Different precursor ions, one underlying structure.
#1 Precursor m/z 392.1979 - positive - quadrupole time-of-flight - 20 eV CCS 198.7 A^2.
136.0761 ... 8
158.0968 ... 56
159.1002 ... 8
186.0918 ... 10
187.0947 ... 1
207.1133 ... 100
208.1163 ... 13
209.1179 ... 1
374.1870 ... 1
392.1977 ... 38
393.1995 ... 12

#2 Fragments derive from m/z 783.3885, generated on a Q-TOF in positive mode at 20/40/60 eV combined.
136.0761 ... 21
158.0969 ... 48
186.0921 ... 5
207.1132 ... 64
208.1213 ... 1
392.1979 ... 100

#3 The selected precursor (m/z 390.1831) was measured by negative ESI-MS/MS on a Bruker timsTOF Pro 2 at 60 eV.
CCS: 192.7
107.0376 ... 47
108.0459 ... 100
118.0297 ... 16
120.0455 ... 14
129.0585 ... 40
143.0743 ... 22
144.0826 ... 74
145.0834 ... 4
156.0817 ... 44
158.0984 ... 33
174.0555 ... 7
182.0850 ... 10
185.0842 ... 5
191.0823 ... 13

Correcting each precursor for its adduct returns 391.1906 from 392.1979 as [M+H]+, 391.1906 from 783.3885 as [2M+H]+, 391.1904 from 390.1831 as [M-H]-.
Formula	C23H25N3O3
Fragments	from the [M+H]+ precursor, 207.1133 C11H15N2O2+; 186.0918 C12H12NO+; 158.0968 C11H12N+; 136.0761 C8H10NO+
Smiles	c1ccc2c(CC(=O)NC3CCN(c4ccccc4OC)C3=O)c[nH]c2c1CC
